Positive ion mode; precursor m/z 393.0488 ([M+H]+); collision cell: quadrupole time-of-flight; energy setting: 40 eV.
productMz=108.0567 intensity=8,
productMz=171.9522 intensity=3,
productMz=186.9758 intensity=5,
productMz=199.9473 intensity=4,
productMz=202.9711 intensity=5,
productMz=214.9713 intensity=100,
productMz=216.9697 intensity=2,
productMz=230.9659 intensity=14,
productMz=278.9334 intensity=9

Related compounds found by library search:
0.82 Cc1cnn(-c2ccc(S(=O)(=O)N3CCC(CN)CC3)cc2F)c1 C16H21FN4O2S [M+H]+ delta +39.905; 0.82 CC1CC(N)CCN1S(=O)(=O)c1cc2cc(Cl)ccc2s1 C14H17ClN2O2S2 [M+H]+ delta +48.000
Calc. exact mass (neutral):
392.0405
Which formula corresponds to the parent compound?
C14H21BrN2O4S
Translate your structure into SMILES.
COc1cc(Br)c(S(=O)(=O)N2CCC(N)CC2C)cc1OC
